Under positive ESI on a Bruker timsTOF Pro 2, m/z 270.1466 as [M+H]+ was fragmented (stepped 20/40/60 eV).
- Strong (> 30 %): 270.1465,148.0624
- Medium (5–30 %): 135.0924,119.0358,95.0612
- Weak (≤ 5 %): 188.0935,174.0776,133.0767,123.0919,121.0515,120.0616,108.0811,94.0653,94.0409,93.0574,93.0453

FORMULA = C13H15N7
SMILES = Cn1cc(C2CCN(c3ncnc4[nH]ncc34)C2)cn1
